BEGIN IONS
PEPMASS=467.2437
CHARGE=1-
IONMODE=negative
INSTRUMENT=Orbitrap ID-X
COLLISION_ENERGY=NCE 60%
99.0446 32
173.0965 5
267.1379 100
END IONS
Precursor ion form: [M-H]-. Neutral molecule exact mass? 468.2512. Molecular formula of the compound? C28H36O6. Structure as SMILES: CCC(C)(Oc1ccc(C2(c3ccc(OC(C)(CC)C(=O)O)cc3)CCCCC2)cc1)C(=O)O. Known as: clinofibrate.
